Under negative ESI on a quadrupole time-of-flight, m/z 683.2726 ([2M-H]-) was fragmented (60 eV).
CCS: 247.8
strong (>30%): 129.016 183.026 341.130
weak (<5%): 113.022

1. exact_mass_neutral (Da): 342.1391
2. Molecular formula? C16H20F2N2O4
3. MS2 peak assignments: 129.016 C6H3F2O-
4. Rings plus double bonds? 7
5. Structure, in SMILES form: Fc1c(F)cccc1OC(C)C(=O)N1CCN(CCC(=O)O)CC1
6. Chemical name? 3-{4-[2-(2,3-difluorophenoxy)propanoyl]piperazin-1-yl}propanoic acid
